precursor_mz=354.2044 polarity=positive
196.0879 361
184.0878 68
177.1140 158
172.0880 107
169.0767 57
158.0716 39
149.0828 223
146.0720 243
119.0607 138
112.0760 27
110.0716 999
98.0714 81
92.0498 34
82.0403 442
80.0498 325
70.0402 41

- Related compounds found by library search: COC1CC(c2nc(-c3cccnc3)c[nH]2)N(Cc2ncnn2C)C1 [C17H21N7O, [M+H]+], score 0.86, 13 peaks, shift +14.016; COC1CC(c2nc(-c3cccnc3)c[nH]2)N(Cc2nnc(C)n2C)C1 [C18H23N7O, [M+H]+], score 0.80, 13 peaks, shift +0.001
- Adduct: [M+H]+
- Formulas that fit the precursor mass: C15H24FN7O2 (-1.2 ppm), C18H23N7O (+2.0 ppm), C18H31N3S2 (+3.4 ppm); 35 CHNOPSFCl formulas within 10 ppm
- Chemical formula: C18H23N7O
- Label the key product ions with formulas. 196.0879 C12H10N3+, 146.0720 C8H8N3+, 110.0716 C5H8N3+, 82.0403 C3H4N3+, 80.0498 C5H6N+
- SMILES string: CCn1ncnc1CN1CC(OC)CC1c1nc(-c2cccnc2)c[nH]1
- Instrument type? Bruker timsTOF Pro 2
- Which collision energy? 60 eV
- Collision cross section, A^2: 185.6
